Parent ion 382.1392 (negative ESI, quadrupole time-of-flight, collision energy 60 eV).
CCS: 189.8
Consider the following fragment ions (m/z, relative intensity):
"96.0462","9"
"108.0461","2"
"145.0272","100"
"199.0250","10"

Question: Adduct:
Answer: [M-H]-
Question: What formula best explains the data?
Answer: C18H20F3N3O3
Question: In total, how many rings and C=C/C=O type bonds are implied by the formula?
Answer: 9
Question: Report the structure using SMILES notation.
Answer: Cc1noc(C)c1CN(C)C(=O)C(=O)NC(C)c1cccc(C(F)(F)F)c1
